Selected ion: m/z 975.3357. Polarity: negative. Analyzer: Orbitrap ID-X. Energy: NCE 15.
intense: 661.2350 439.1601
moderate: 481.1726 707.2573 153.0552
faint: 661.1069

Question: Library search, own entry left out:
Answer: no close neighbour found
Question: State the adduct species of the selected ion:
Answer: [M+HCOO]-
Question: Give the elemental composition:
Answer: C42H58O23
Question: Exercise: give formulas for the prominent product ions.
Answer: 707.2573 C34H43O16-; 661.2350 C29H41O17-
Question: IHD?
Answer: 14
Question: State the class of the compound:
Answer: Organooxygen compounds
Question: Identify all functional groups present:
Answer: ester, alcohol, glycoside, benzene ring
Question: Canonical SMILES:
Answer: CC(=O)OCC1OC(OC(CC(=O)OCc2ccc(OC3OC(CO)C(O)C(O)C3O)cc2)(CC(C)C)C(=O)OCc2ccc(OC3OC(CO)C(O)C(O)C3O)cc2)C(O)C(O)C1O
Question: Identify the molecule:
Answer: Gymnoside III
Question: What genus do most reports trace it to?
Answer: Gymnadenia
